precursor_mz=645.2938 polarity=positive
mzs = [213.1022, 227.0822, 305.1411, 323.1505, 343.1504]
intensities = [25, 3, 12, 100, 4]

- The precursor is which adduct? [2M+H]+
- What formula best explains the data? C18H18N4O2
- Structure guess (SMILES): Cc1cc(C)n(Cc2cccc(C(=O)Nc3cnccc3O)c2)n1
- Name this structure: 3-[(3,5-dimethyl-1H-pyrazol-1-yl)methyl]-N-(4-hydroxypyridin-3-yl)benzamide
- Instrument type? Bruker timsTOF Pro 2
- Energy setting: 40 eV
- CCS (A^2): 243.0
